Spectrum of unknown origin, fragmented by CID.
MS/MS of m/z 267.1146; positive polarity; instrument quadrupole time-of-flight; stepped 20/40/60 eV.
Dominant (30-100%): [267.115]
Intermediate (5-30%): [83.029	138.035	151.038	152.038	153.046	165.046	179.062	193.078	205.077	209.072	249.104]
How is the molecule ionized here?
[M+H]+
Exact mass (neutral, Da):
266.1067
PRECURSOR_FORMULA:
C13H16FN2O3+
Peak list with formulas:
209.072 C10H10FN2O2+, 193.078 C10H10FN2O+, 179.062 C9H8FN2O+, 165.046 C8H6FN2O+, 153.046 C7H6FN2O+
m/z 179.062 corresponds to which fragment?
C9H8FN2O+
Which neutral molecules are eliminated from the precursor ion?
C3H6O2 (C3H6O2 (methyl acetate or propionic acid)) to 193.078, C4H8O2 (C4H8O2) to 179.062
Neutral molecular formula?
C13H15FN2O3
Calculate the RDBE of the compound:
7
What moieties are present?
alcohol, aniline nitrogen, benzene ring, morpholine, aryl fluoride
Putative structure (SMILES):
CC1CN(c2nc3c(F)cccc3o2)CC(CO)O1
